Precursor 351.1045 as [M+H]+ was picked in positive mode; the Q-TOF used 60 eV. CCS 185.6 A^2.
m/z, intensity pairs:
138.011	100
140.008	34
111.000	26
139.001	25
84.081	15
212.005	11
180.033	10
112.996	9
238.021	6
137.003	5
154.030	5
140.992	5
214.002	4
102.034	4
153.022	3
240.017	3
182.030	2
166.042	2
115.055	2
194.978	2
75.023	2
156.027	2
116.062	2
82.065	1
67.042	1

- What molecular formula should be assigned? C16H19ClN4OS
- Any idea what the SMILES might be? CCn1c(SC(C)C(=O)NC2CC2)nnc1-c1cccc(Cl)c1
